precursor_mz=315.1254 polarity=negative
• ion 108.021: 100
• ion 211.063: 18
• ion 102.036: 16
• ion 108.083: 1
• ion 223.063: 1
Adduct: [M-H]-
Formula: C19H16N4O
Smiles: N#Cc1cccc(C(=O)Nc2ccnn2CCc2ccccc2)c1
Instrument: Bruker timsTOF Pro 2
Collision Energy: 40 eV
Ccs: 176.5
